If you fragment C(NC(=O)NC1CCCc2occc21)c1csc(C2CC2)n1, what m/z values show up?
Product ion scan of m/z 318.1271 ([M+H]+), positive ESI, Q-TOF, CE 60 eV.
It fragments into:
strong (>30%): 77.039 [C6H5+] 91.055 [C7H7+] 93.070 [C7H9+] 103.055 [C8H7+] 121.065 [C8H9O+] 138.038 [C7H8NS+]
medium (5-30%): 68.050 [C4H6N+] 70.995 79.054 [C6H7+] 119.049 [C8H7O+]
weak (<5%): 81.034 [C5H5O+]
Ion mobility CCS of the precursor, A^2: 176.8
